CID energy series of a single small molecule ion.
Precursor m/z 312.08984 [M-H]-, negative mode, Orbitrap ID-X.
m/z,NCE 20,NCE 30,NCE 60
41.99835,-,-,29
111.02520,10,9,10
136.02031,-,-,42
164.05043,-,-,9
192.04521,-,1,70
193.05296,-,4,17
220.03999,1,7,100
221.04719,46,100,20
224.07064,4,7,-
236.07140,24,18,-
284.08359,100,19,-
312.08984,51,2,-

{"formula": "C15H12FN5O2", "smiles": "COc1ccc(C(=O)Nc2cccc(-c3nn[nH]n3)c2)c(F)c1"}
